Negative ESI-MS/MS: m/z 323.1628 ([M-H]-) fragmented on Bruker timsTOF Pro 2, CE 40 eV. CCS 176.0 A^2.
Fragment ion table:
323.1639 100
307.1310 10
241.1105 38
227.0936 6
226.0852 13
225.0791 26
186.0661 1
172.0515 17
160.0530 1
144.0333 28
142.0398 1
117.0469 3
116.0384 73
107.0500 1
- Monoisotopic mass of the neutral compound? 324.1699
- Top-ranked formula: C17H20N6O
- What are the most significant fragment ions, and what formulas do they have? 307.1310 C16H15N6O-; 241.1105 C13H13N4O-; 227.0936 C12H11N4O-; 226.0852 C12H10N4O-; 225.0791 C12H9N4O-; 172.0515 C9H6N3O-; 116.0384 C7H4N2-
- Canonical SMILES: CN1CCN(C(=O)c2ccc3[nH]cnc3c2)CC1c1nccn1C
- What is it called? 5-[4-methyl-3-(1-methyl-1H-imidazol-2-yl)piperazine-1-carbonyl]-1H-1,3-benzodiazole
